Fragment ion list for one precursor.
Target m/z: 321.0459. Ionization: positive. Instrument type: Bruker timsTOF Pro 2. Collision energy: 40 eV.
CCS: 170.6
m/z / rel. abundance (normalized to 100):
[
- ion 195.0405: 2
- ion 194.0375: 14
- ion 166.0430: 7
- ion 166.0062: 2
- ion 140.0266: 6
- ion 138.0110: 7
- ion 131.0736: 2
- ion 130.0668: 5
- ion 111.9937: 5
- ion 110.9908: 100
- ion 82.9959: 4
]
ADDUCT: [M+H]+
FORMULA: C15H13ClN2O2S
GROUPS: amide, lactam, benzene ring, thiophene, aryl chloride
SMILES: O=C(NC1CCN(c2ccccc2Cl)C1=O)c1ccsc1
